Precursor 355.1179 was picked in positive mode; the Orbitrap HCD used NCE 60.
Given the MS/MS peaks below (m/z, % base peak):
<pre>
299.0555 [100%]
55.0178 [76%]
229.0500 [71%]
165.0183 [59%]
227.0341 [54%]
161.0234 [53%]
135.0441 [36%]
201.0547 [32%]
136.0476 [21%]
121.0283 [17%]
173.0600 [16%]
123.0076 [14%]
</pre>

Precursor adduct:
[M+H]+
Best-fit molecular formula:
C20H18O6
Report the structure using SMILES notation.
CC(C)=CCc1c(O)cc(O)c2c(=O)c(-c3ccc(O)cc3O)coc12
Can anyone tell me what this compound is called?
2,3-Dehydrokievitone
Most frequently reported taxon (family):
Fabaceae
